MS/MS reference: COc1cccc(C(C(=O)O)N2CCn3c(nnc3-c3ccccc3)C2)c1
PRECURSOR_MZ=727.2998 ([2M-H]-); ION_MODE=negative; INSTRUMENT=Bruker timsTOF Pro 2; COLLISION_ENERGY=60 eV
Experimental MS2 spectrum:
158.072 | 1.000 <C9H8N3->; 319.156 | 0.172 <C19H19N4O->; 291.125 | 0.066 <C17H15N4O->; 157.064 | 0.040 <C11H9O->; 184.088 | 0.020 <C11H10N3->
